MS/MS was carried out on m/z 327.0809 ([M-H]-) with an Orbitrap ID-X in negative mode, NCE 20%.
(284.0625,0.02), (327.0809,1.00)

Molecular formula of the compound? C17H16N2O3S
Proposed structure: Cc1ncc(-c2ccc(NS(=O)(=O)c3ccccc3C)cc2)o1
